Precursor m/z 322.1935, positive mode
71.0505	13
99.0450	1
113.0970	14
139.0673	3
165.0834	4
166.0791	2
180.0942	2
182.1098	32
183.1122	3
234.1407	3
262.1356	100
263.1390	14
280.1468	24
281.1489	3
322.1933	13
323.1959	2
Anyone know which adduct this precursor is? [M+H]+
Molecular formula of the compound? C17H24FN3O2
Fragment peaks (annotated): 280.1468 C14H19FN3O2+, 262.1356 C14H17FN3O+, 182.1098 C9H13FN3+
What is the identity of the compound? 1-(6-fluoropyridin-2-yl)-4-[1-(propan-2-yloxy)cyclobutanecarbonyl]piperazine
Candidate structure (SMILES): CC(C)OC1(C(=O)N2CCN(c3cccc(F)n3)CC2)CCC1
Instrument: Bruker timsTOF Pro 2
CE: 20 eV
CCS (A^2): 175.7
